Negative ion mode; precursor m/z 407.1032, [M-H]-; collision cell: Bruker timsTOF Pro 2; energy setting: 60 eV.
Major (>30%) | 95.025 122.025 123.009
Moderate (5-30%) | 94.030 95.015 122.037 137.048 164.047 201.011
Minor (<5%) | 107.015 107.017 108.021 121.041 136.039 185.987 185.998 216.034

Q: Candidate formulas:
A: C17H20N4O6S (+0.3 ppm), C24H21ClO4 (-5.8 ppm), C16H21FO11 (+9.0 ppm); 206 CHNOPSFCl formulas within 10 ppm
Q: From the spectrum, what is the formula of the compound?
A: C17H20N4O6S
Q: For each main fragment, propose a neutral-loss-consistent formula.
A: 216.034 C8H10NO4S-, 164.047 C7H6N3O2-, 122.037 C5H4N3O-, 108.021 C4H2N3O-, 95.025 C4H3N2O-, 94.030 C5H4NO-
Q: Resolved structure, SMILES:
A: c1(S(=O)(=O)N2CCN(C(=O)c3ccc(=O)[nH]n3)CC2)ccc(OC)c(OC)c1
Q: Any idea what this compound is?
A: 6-[4-(3,4-dimethoxybenzenesulfonyl)piperazine-1-carbonyl]-2,3-dihydropyridazin-3-one
